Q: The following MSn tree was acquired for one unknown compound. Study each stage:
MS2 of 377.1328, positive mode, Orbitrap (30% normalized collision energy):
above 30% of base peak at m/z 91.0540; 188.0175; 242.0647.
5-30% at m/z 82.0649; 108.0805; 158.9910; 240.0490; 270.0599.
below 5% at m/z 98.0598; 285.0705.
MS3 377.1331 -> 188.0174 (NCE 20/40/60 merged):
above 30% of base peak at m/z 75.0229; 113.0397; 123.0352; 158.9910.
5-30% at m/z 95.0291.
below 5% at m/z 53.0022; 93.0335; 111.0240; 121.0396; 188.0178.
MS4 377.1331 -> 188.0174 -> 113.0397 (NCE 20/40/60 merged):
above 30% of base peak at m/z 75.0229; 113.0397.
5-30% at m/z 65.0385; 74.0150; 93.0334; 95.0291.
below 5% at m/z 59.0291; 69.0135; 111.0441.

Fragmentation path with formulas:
C19H22FN2O3S+ -(C12H15NO)-> C7H7FNO2S+
{"adduct": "[M+H]+", "formula": "C19H21FN2O3S", "smiles": "c1ccc(S(=O)(=O)N2CCC(C(=O)NCc3ccccc3)CC2)c(F)c1"}
